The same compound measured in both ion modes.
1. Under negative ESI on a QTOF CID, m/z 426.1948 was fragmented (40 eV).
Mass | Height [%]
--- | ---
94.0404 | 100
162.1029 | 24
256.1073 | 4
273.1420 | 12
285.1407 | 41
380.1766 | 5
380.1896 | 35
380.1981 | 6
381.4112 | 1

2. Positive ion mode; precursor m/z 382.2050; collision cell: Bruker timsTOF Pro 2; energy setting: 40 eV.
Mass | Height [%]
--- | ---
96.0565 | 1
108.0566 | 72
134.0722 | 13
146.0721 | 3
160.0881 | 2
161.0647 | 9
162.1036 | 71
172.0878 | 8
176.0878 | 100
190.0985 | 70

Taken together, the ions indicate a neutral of 381.1966 from 426.1948 as [M+HCOO]-, 381.1977 from 382.2050 as [M+H]+.
- Elemental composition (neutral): C21H24FN5O
- Assign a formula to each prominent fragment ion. from the [M+H]+ precursor, 190.0985 C10H12N3O+; 176.0878 C11H11FN+; 161.0647 C10H8FN+
- Identity: N-[2-(6-fluoro-1-methyl-1H-indol-3-yl)ethyl]-1-(pyrazin-2-yl)piperidine-4-carboxamide
- Structure, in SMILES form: Cn1cc(CCNC(=O)C2CCN(c3cnccn3)CC2)c2ccc(F)cc21
